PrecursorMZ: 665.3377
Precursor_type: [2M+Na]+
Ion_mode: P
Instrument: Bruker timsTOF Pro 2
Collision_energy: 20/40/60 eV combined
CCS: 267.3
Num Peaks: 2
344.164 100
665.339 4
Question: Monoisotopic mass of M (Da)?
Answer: 321.1740
Question: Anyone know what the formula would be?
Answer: C18H24FNO3
